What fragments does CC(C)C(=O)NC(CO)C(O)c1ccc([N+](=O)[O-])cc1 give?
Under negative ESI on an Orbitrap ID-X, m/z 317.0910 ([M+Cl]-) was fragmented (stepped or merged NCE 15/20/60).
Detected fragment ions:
# INTENSE (over 30%)
194.045, 281.114, 317.090
# MODERATE (5 to 30%)
45.993, 86.061, 121.029, 151.027, 152.035, 176.035
# FAINT (up to 5%)
59.013, 128.071, 148.040
